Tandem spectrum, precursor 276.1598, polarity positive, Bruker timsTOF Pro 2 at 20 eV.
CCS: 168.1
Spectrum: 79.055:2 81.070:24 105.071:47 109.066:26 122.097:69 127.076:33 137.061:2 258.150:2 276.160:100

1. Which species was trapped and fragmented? [M+H]+
2. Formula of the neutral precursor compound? C16H21NO3
3. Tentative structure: O=C(O)C1CCC(C(=O)NCCc2ccccc2)CC1
